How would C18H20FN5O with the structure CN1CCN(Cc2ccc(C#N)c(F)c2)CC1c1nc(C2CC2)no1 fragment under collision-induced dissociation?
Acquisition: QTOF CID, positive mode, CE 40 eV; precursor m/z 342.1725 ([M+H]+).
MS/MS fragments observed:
70.0659:20 / 97.0775:2 / 98.0842:22 / 134.0403:57 / 160.0571:3 / 189.0822:100 / 232.1245:51
CCS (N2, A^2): 181.9
